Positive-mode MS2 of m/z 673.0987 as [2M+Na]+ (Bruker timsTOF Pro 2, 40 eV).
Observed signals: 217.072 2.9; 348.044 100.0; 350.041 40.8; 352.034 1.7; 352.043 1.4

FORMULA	C15H16ClNO3S
